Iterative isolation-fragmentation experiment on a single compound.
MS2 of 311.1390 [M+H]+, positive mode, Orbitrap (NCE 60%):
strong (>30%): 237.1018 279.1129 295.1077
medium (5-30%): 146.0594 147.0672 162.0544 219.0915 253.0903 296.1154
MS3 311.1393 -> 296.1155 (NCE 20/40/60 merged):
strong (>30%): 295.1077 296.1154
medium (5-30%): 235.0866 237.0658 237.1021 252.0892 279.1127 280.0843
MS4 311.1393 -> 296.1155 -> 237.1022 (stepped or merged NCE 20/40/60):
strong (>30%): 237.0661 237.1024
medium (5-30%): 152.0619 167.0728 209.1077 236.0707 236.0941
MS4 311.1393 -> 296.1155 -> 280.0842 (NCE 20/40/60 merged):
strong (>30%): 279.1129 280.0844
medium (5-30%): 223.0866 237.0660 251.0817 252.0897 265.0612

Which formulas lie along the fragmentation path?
C18H19N2O3+ -(CH3)-> C17H16N2O3+ -(C2H3O2)-> C15H13N2O+
C18H19N2O3+ -(CH3)-> C17H16N2O3+ -(CH4)-> C16H12N2O3+
Predicted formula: C18H18N2O3. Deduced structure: COc1ccc(-c2n[nH]c(C)c2-c2ccccc2OC)c(O)c1.
